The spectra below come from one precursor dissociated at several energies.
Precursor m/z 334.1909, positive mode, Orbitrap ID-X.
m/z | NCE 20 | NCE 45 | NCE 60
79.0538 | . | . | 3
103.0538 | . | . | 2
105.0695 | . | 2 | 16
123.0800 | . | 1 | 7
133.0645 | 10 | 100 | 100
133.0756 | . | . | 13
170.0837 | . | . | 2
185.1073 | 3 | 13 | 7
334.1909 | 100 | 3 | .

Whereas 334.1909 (C21H24N3O+) is the most intense fragment under gentle conditions, 133.0645 (C9H9O+) prevails under harsh ones.
adduct: [M+H]+
fragments: 185.1073 C12H13N2+, 133.0756 C8H9N2+, 133.0645 C9H9O+, 105.0695 C8H9+
formula: C21H23N3O
smiles: Cc1ccc(C(=O)N2CCCC(c3nc4ccccc4[nH]3)C2)cc1C
